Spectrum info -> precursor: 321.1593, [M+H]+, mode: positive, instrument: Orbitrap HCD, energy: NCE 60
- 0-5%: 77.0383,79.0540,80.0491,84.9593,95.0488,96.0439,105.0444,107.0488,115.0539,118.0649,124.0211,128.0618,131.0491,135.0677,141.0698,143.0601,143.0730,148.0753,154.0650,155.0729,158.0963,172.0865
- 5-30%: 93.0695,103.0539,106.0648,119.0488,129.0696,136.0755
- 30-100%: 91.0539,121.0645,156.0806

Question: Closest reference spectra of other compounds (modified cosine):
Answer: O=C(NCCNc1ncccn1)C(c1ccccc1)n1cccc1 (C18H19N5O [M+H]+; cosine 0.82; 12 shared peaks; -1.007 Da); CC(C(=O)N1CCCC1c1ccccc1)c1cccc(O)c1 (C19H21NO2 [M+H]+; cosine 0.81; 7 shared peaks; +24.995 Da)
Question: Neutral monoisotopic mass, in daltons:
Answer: 320.1525
Question: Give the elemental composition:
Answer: C20H20N2O2
Question: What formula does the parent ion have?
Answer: C20H21N2O2+
Question: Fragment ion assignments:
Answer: 156.0806 C11H10N+, 121.0645 C8H9O+, 91.0539 C7H7+
Question: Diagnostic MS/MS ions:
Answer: 91.0539 = benzyl/tropylium
Question: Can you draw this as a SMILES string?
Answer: O=C(NCCc1ccc(O)cc1)C(c1ccccc1)n1cccc1
